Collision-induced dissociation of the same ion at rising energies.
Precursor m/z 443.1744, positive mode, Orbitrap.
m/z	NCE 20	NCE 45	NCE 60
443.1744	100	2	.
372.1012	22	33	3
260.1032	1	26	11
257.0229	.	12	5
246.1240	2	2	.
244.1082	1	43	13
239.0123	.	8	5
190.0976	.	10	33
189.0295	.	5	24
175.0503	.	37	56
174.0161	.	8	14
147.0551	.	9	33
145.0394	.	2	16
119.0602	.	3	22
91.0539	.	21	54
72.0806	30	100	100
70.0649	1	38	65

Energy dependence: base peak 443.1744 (C22H27N4O4S+) at low CE -> 72.0806 (C4H10N+) at high CE.
- How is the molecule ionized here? [M+H]+
- What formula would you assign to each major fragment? 372.1012 C18H18N3O4S+, 244.1082 C13H14N3O2+, 190.0976 C10H12N3O+, 175.0503 C9H7N2O2+, 147.0551 C8H7N2O+, 145.0394 C8H5N2O+, 119.0602 C7H7N2+, 91.0539 C7H7+
- Give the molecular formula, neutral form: C22H26N4O4S
- Candidate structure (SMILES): Cc1oc(-c2[nH]ncc2C(=O)N2CCCC2)cc1S(=O)(=O)NCCCc1ccccc1
- Chemical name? 2-METHYL-N-(3-PHENYLPROPYL)-5-[4-(PYRROLIDINE-1-CARBONYL)-1H-PYRAZOL-5-YL]FURAN-3-SULFONAMIDE
